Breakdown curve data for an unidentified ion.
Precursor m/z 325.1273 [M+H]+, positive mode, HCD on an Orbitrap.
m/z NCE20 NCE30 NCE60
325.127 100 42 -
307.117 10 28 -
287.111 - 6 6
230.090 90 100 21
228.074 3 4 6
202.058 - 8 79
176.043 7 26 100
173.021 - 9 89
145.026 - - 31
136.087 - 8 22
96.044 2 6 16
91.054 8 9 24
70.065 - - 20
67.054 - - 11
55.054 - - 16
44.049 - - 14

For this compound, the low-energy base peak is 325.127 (C15H16F3N4O+) and the high-energy base peak is 176.043 (C6H5F3N3+).
FRAGMENTS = 307.117 C15H14F3N4+, 230.090 C10H11F3N3+, 202.058 C8H7F3N3+, 176.043 C6H5F3N3+, 136.087 C7H10N3+, 96.044 C5H6NO+, 70.065 C4H8N+, 67.054 C5H7+
FORMULA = C15H15F3N4O
SMILES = FC(F)(F)c1ccnc(N2CCC(COc3ccccn3)C2)n1
